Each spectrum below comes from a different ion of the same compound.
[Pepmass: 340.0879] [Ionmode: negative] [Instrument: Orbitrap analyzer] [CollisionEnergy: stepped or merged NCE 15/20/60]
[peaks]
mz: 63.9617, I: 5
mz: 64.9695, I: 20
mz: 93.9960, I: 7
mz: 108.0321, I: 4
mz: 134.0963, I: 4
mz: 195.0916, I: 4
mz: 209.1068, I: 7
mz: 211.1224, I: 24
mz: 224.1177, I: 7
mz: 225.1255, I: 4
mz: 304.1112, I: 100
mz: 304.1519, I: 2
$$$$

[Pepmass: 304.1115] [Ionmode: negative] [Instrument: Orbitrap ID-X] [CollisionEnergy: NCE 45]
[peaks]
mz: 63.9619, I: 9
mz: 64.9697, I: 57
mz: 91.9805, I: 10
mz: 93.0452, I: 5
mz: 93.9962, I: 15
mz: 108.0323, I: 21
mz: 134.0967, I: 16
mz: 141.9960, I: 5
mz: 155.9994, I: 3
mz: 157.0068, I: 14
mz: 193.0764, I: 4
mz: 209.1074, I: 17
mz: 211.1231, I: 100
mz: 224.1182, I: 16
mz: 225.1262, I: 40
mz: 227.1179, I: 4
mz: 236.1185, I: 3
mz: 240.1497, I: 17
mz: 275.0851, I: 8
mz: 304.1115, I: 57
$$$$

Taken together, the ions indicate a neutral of 305.1185 from 340.0879 as [M+Cl]-; 305.1188 from 304.1115 as [M-H]-.
1. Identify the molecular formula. C15H19N3O2S
2. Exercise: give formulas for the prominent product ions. from the [M-H]- precursor, 211.1231 C14H15N2-; 209.1074 C14H13N2-; 134.0967 C9H12N-; 93.9962 CH4NO2S-; 64.9697 HO2S-
3. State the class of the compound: Pyridines and derivatives / Pyridinesulfonamides
4. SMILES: c1cc(Nc2ncccc2S(=O)(=O)NC)cc(C(C)C)c1
